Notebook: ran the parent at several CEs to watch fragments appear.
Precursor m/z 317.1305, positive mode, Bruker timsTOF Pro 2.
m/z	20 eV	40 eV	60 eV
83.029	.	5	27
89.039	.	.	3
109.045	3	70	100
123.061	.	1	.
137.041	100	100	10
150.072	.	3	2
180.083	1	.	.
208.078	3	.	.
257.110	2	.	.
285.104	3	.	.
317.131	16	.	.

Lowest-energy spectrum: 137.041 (C8H6FO+) on top. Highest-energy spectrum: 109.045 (C7H6F+) on top.
1. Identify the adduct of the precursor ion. [M+H]+
2. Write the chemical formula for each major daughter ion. 137.041 C8H6FO+, 109.045 C7H6F+
3. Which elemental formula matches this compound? C17H17FN2O3
4. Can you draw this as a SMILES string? COC(=O)CN(C(=O)c1cc(C)cc(F)c1)c1cccc(C)n1
